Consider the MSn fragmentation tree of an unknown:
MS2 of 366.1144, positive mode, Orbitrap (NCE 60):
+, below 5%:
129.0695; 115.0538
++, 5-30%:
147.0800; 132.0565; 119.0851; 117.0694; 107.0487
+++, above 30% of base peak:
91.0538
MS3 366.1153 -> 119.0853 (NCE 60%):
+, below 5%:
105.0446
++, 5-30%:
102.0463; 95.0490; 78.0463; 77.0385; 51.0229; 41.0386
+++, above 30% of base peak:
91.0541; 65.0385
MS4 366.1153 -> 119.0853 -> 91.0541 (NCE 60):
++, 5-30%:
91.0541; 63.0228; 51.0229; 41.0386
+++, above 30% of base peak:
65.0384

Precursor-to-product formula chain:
C21H20NO3S+ -(C12H9NO3S)-> C9H11+ -(C2H4)-> C7H7+
Adduct	[M+H-H2O]+
Formula	C21H21NO4S
Smiles	COc1ccccc1C1(C(=O)NCC(O)(c2ccoc2)c2cccs2)CC1
